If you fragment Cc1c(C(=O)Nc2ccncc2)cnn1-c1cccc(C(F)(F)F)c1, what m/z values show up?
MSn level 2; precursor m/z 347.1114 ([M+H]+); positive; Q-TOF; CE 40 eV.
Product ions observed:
95.060:4[C5H7N2+] 96.045:6 205.017:8 207.014:3 253.059:100[C12H8F3N2O+] 288.090:4 290.087:2
CCS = 188.2
